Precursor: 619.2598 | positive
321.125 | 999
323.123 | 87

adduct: [2M+Na]+
formula: C14H22N2O3S
instrument: Bruker timsTOF Pro 2
collision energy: 20 eV
ccs: 257.0
